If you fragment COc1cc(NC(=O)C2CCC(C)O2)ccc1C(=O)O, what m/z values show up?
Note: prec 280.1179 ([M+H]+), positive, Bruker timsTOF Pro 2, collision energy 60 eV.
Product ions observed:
79.043:49[C5H5N+] 85.066:14[C5H9O+] 92.050:32[C6H6N+] 94.066:9[C6H8N+] 107.037:100[C6H5NO+] 120.045:20[C7H6NO+] 135.032:36[C7H5NO2+] 150.056:75[C8H8NO2+]
Ion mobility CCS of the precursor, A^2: 165.7
